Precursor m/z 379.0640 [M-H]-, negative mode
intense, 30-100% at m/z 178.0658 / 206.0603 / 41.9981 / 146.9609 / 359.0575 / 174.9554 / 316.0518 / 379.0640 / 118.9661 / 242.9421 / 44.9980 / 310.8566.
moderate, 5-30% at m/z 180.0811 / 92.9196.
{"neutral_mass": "380.0728", "candidate_formulas": "C9H16F3N4O7P (+1.1 ppm), C12H18FN4O5PS (-1.8 ppm), C15H19Cl2FN2O4 (+1.8 ppm), C10H12F3N8O3P (-2.4 ppm), C21H14ClFN2O2 (-4.0 ppm); 95 CHNOPSFCl formulas within 5 ppm", "formula": "C21H14ClFN2O2", "fragments": "359.0575 C21H12ClN2O2-, 206.0603 C14H8NO-, 180.0811 C13H10N-, 178.0658 C13H8N-, 41.9981 CNO-", "neutral_losses": "FH (hydrogen fluoride) to 359.0575", "groups": "amide, imide, urea, benzene ring, aryl fluoride, aryl chloride", "smiles": "O=C(NC(=O)c1c(F)cccc1Cl)NC1c2ccccc2-c2ccccc21", "instrument": "Orbitrap ID-X, MSn scans merged into one pseudo-MS2", "collision_energy": "stepped or merged NCE 15/20/40/60"}
